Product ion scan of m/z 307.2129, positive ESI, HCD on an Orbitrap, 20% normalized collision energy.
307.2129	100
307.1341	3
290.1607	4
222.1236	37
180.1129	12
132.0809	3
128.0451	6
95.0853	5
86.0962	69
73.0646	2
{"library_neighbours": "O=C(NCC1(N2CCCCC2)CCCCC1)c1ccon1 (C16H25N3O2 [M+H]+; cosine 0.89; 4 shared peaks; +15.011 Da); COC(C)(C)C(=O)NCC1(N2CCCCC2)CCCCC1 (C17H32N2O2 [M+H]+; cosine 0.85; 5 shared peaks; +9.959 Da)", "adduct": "[M+H]+", "formula": "C16H26N4O2", "fragments": "222.1236 C11H16N3O2+; 180.1129 C9H14N3O+; 86.0962 C5H12N+", "neutral_losses": "C5H11N (piperidine) to 222.1236", "smiles": "Cc1nc(C(=O)NCC2(N3CCCCC3)CCCCC2)no1", "name": "5-methyl-N-{[1-(piperidin-1-yl)cyclohexyl]methyl}-1,2,4-oxadiazole-3-carboxamide"}
